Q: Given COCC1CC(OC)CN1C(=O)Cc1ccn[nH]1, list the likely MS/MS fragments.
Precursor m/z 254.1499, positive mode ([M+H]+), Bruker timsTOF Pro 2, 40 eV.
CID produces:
strong (>30%): 81.045 [C4H5N2+] 82.065 [C5H8N+] 114.092 [C6H12NO+]
medium (5-30%): 80.050 [C5H6N+] 146.118 [C7H16NO2+] 222.124 [C11H16N3O2+]
weak (<5%): 71.049 [C4H7O+] 109.040 [C5H5N2O+]
CCS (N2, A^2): 154.0
